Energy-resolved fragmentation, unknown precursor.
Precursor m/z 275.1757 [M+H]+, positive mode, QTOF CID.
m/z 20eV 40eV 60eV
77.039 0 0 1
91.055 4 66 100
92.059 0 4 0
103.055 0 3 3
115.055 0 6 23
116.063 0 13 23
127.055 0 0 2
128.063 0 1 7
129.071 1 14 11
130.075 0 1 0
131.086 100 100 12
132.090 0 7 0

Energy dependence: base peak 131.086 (C10H11+) at low CE -> 91.055 (C7H7+) at high CE.
Exercise: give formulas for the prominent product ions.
131.086 C10H11+, 129.071 C10H9+, 116.063 C9H8+, 115.055 C9H7+, 91.055 C7H7+
Molecular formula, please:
C16H22N2O2
Q: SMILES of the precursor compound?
CC(=Cc1ccccc1)CN1CCOC(C)C1C(N)=O
